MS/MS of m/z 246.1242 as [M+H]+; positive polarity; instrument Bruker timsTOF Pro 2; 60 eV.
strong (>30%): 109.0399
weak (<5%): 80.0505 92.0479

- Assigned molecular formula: C13H15N3O2
- Peak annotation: 109.0399 C5H5N2O+
- Suggested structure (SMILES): CCOc1ccccc1NC(=O)c1cc(C)n[nH]1
